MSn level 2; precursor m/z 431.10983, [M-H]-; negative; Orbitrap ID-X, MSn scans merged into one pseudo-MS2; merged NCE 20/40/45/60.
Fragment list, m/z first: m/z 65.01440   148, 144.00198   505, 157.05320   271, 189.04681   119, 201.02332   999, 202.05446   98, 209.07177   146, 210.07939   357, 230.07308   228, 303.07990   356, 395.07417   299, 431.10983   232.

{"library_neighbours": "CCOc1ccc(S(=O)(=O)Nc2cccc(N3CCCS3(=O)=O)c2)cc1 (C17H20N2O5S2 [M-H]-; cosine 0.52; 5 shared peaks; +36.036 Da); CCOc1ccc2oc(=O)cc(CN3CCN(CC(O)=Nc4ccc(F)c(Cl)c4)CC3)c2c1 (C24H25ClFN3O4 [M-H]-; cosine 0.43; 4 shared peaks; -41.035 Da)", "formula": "C21H19ClF2N4O2", "precursor_ion": "C21H18ClF2N4O2-", "fragments": "230.07308 C12H9FN3O-; 201.02332 C8H7ClFN2O-; 144.00198 C6H4ClFN-", "smiles": "O=C(CN1CCC2(CC1)N=C(c1cccc(F)c1)C(=O)N2)Nc1ccc(F)c(Cl)c1"}
